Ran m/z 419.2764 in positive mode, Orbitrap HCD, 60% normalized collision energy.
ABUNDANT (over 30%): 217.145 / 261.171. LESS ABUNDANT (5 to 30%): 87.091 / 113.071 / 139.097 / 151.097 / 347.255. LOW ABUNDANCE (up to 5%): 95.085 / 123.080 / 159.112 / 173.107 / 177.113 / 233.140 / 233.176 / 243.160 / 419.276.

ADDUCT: [M+H]+
FORMULA: C21H34N6O3
SMILES: CCNc1cc(N2CCCC(CCC(=O)N3CCN(C(=O)OCC)CC3)C2)ncn1
